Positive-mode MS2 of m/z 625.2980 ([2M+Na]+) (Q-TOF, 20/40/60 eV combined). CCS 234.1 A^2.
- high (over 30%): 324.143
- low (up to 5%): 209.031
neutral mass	301.1539
formula	C15H19N5O2
